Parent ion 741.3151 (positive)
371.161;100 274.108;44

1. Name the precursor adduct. [2M+H]+
2. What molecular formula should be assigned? C20H22N2O5
3. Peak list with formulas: 371.161 C20H23N2O5+; 274.108 C15H16NO4+
4. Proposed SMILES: c1ccoc1CNC(=O)C1CCCN1C(=O)c1ccc2c(c1)OCCCO2
5. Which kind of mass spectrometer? Bruker timsTOF Pro 2
6. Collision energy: 20 eV
7. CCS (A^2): 267.0
